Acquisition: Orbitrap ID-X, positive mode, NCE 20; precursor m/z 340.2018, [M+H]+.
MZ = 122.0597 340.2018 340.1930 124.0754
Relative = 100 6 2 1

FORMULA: C20H25N3O2
RDBE: 10
GROUPS: amide; methoxy; tertiary amine; benzene ring; pyridine; piperazine
SMILES: COc1ccc(CN2CCN(C(=O)CCc3ccccc3)CC2)cn1
NAME: 1-{4-[(6-METHOXYPYRIDIN-3-YL)METHYL]PIPERAZIN-1-YL}-3-PHENYLPROPAN-1-ONE
